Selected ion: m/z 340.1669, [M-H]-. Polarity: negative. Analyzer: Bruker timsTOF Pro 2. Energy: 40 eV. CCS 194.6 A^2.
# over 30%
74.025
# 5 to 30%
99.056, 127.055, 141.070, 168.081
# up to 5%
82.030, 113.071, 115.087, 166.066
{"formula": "C19H23N3O3", "groups": "carboxylic acid, amide, tertiary amine, benzene ring, piperazine", "smiles": "O=C(O)CNC(=O)CN1CCN(Cc2cccc3ccccc23)CC1"}
